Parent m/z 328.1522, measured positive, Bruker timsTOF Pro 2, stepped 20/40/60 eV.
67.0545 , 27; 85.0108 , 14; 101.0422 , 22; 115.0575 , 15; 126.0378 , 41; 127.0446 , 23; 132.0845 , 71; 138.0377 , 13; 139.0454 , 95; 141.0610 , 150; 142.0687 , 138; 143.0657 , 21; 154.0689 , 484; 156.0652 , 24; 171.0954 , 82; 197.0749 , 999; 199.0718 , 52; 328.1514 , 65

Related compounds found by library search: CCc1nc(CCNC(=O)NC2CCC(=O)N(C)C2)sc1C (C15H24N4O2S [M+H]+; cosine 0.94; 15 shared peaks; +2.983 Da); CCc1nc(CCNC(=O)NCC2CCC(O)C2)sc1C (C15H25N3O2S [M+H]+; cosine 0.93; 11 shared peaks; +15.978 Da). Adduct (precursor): [M+H]+. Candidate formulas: C9H23Cl2N9 (-1.3 ppm), C11H22FN3O7 (+2.3 ppm), C15H25N3OS2 (+3.1 ppm), C13H22N5O3P (-3.4 ppm), C17H23F2NOS (-5.9 ppm); 42 CHNOPSFCl formulas within 10 ppm. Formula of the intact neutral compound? C15H25N3OS2. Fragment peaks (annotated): 197.0749 C9H13N2OS+; 171.0954 C8H15N2S+; 154.0689 C8H12NS+; 142.0687 C7H12NS+; 141.0610 C7H11NS+; 139.0454 C7H9NS+; 132.0845 C6H14NS+; 126.0378 C6H8NS+. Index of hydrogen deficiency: 5. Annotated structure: c1(CC)nc(CCNC(=O)NC2CCC(SC)C2)sc1C.
